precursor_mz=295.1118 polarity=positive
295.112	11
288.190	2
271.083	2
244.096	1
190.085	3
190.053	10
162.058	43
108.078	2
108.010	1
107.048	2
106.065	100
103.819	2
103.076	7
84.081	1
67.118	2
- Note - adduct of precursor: [M+H-CH3OH]+
- Monoisotopic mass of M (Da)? 326.1300
- Formula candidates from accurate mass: C15H22N2O4S (+2.2 ppm), C12H20F6O3 (-2.8 ppm), C20H19FO3 (-3.3 ppm); 53 CHNOPSFCl formulas within 10 ppm
- Chemical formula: C15H22N2O4S
- Composition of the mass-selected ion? C14H19N2O3S+
- Best-matching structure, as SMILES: COCc1ccc(NC(=O)C2CCN(S(C)(=O)=O)CC2)cc1
- MS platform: Bruker timsTOF Pro 2
- Which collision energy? 20 eV
- CCS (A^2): 161.6
